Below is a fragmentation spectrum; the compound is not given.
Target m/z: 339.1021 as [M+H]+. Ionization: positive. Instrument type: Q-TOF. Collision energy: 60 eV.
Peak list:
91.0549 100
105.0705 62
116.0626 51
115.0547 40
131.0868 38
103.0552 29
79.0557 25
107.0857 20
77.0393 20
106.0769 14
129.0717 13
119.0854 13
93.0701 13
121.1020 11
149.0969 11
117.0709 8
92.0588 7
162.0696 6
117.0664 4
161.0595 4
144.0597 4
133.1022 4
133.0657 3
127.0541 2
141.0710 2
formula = C15H18N2O5S
smiles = Cc1cc(C)c(S(=O)(=O)Nc2cnoc2C)c(C)c1CC(=O)O
name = 2-{2,4,6-trimethyl-3-[(5-methyl-1,2-oxazol-4-yl)sulfamoyl]phenyl}acetic acid
